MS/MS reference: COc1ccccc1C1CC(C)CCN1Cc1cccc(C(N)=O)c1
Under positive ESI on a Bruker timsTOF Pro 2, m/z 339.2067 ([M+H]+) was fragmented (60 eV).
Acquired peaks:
134.061 : 1.00; 121.066 : 0.06; 116.051 : 0.08; 107.050 : 0.04; 106.066 : 0.60; 92.050 : 0.05; 91.055 : 0.36; 79.055 : 0.22
78.034 : 0.04; 77.040 : 0.20
